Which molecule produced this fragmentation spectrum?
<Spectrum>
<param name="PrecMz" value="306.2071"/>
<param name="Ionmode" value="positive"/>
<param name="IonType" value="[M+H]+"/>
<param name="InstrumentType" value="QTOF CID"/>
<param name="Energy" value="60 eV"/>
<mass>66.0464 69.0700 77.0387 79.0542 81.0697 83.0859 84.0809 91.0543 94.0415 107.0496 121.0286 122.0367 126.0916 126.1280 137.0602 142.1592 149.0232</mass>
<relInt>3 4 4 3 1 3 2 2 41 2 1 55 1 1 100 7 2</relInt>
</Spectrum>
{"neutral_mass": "305.1991", "precursor_ion": "C18H28NO3+", "fragments": "142.1592 C9H20N+; 137.0602 C8H9O2+; 122.0367 C7H6O2+; 94.0415 C6H6O+; 77.0387 C6H5+", "diagnostic_ions": "91.0543 = benzyl/tropylium, 84.0809 = tetrahydropyridinium (piperidine type), 77.0387 = phenyl", "formula": "C18H27NO3", "rdbe": "6", "groups": "amide; phenol; methoxy; benzene ring; piperidine", "smiles": "C(C)(C)(C)C1CCCN(C(=O)Cc2ccc(OC)c(O)c2)C1"}
